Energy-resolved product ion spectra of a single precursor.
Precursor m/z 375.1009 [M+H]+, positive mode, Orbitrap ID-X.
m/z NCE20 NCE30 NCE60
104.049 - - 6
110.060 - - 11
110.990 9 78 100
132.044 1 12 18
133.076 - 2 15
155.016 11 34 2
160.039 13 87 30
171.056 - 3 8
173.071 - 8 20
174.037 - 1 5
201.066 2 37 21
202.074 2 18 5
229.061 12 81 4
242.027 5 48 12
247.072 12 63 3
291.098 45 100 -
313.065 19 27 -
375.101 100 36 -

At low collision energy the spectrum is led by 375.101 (C18H19N2O5S+); at high energy, 110.990 (C5H3OS+) takes over.
- Assigned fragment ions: 313.065 C16H13N2O3S+, 291.098 C14H15N2O5+, 247.072 C12H11N2O4+, 242.027 C13H8NO2S+, 229.061 C12H9N2O3+, 201.066 C11H9N2O2+, 173.071 C10H9N2O+, 160.039 C9H6NO2+
- Deduce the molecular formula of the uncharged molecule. C18H18N2O5S
- 2D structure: C(O)COCCN1C(=O)C(O)=C(C(=O)c2cccs2)C1c1ccccn1
- Name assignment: 4-hydroxy-1-[2-(2-hydroxyethoxy)ethyl]-2-pyridin-2-yl-3-(thiophene-2-carbonyl)-2H-pyrrol-5-one
